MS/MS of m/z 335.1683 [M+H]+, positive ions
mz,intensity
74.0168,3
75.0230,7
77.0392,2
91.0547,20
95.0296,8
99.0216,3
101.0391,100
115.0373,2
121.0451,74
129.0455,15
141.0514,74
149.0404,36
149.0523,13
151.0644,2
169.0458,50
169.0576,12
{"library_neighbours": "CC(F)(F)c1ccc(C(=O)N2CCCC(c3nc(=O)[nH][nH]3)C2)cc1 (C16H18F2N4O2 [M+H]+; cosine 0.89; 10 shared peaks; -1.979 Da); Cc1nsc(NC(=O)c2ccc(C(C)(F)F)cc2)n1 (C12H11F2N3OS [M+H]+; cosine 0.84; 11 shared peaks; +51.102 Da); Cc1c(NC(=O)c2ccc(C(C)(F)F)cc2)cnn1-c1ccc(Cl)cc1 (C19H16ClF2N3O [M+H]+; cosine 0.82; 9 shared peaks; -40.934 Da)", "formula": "C17H20F2N4O", "precursor_ion": "C17H21F2N4O+", "fragments": "169.0458 C9H7F2O+, 149.0404 C9H6FO+, 141.0514 C8H7F2+, 121.0451 C8H6F+, 101.0391 C8H5+", "smiles": "CC(F)(F)c1ccc(C(=O)N2CCCC(Cn3ccnn3)C2)cc1", "instrument": "Bruker timsTOF Pro 2", "collision_energy": "60 eV", "ccs": "180.9"}
